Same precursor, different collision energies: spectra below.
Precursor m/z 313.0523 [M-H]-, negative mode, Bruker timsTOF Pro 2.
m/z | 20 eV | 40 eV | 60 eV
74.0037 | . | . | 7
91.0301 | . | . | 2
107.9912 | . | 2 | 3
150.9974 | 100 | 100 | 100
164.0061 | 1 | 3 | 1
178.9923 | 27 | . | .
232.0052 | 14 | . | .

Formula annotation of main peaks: 232.0052 C9H4N4O2S-; 150.9974 C6H3N2OS-. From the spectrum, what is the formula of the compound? C13H10N6O2S. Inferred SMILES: O=c1c2ccsc2ncn1Cc1nc(Cn2cccn2)no1. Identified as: 3-({3-[(1H-pyrazol-1-yl)methyl]-1,2,4-oxadiazol-5-yl}methyl)-3H,4H-thieno[2,3-d]pyrimidin-4-one.
